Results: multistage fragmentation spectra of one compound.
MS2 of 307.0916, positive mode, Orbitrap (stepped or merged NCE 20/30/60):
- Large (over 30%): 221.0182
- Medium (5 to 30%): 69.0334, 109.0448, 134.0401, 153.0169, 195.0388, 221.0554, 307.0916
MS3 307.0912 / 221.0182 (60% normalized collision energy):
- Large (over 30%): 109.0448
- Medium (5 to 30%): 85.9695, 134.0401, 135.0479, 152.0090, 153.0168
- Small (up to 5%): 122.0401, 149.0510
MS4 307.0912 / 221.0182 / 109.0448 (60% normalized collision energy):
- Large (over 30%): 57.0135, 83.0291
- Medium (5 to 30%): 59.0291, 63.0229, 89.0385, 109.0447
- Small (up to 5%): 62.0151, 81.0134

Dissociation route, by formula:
C15H16FN2O2S+, minus C5H10O gives C10H6FN2OS+
ADDUCT: [M+H]+
FORMULA: C15H15FN2O2S
SMILES: c1nc(NC(=O)C2CCOC2C)sc1-c1ccc(F)cc1
